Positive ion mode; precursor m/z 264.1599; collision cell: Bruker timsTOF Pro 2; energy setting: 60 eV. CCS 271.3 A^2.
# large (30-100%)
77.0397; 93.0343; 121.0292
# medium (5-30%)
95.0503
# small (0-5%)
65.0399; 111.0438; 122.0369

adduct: [M+H]+
formula: C15H21NO3
smiles: CC(C)(C)OC1CC(Oc2ccc(C(N)=O)cc2)C1
